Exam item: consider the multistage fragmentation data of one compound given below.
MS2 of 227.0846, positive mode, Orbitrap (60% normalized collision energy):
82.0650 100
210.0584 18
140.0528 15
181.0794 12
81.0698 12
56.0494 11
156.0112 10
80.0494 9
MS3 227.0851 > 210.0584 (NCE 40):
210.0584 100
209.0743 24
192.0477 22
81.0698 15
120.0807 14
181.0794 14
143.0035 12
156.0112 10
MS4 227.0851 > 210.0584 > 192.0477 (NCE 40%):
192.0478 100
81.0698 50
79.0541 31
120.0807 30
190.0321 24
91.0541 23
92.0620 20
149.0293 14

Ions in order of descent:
C10H15N2O2S+ -(H3N)-> C10H12NO2S+ -(H2O)-> C10H10NOS+
How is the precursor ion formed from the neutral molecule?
[M+H]+
Elemental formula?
C10H14N2O2S
Structure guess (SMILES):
O=C(O)c1csc(CC2CCNCC2)n1
